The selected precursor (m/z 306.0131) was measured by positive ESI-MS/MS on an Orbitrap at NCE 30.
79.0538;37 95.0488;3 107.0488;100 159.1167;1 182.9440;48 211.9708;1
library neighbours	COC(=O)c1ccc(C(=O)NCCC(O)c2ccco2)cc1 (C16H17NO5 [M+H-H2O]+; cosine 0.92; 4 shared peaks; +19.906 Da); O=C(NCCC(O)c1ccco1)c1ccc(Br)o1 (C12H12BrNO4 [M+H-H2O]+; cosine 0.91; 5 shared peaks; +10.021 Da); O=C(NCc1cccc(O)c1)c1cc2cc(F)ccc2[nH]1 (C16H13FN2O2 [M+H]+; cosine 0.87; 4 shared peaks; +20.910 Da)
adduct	[M+H-H2O]+
formula	C14H14BrNO3
smiles	O=C(NCCC(O)c1ccoc1)c1cccc(Br)c1
